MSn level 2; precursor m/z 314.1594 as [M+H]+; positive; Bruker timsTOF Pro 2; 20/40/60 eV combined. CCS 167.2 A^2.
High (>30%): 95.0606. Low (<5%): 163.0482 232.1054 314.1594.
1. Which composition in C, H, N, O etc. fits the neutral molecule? C14H18F3N5
2. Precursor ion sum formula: C14H19F3N5+
3. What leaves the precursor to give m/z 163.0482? C8H13N3
4. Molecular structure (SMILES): Cn1cc(CN(Cc2nccn2CC(F)(F)F)C2CC2)cn1
